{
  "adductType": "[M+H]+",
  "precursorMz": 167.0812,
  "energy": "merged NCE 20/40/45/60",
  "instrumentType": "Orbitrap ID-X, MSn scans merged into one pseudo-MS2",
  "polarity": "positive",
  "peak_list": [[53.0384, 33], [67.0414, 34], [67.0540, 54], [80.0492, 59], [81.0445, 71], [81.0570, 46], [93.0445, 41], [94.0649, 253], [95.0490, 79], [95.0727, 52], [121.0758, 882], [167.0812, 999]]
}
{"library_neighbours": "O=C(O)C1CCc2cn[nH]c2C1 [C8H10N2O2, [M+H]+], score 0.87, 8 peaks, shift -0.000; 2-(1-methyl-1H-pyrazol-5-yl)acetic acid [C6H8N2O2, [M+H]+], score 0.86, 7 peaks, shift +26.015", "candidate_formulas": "C8H10N2O2 (-1.8 ppm)", "formula": "C8H10N2O2", "rdbe": "5", "name": "4,5,6,7-tetrahydro-1H-indazole-4-carboxylic acid", "smiles": "O=C(O)C1CCCc2[nH]ncc21"}
